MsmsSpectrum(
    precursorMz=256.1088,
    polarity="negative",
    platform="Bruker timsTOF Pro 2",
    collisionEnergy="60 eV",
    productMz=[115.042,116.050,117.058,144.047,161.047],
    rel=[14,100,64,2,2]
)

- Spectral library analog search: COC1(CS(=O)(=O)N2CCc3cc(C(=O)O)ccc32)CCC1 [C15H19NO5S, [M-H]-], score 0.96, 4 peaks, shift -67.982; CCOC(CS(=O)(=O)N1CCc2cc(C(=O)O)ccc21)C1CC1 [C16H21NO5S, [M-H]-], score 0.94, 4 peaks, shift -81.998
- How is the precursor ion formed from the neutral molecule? [M-H]-
- Give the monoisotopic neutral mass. 257.1164
- What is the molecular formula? C14H15N3O2
- Enter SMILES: COC(=O)c1ccc2c(c1)CCN2Cc1cc[nH]n1
